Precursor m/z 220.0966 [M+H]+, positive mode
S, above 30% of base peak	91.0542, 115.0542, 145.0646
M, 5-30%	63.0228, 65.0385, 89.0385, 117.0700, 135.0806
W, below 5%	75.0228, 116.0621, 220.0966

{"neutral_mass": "219.0895", "candidate_formulas": "C10H15F2NS (0.0 ppm), C12H13NO3 (-1.0 ppm), C7H14ClN5O (+2.9 ppm), C6H14N5O2P (+3.7 ppm), C7H13F4NO2 (+4.9 ppm)", "formula": "C12H13NO3", "fragments": "145.0646 C10H9O+, 117.0700 C9H9+, 116.0621 C9H8+, 115.0542 C9H7+, 91.0542 C7H7+, 89.0385 C7H5+", "smiles": "O=C(O)CNC(=O)c1ccc2c(c1)CCC2", "name": "2-(2,3-dihydro-1H-inden-5-ylformamido)acetic acid", "instrument": "Orbitrap ID-X, MSn scans merged into one pseudo-MS2", "collision_energy": "NCE 15/20/40/60 merged"}
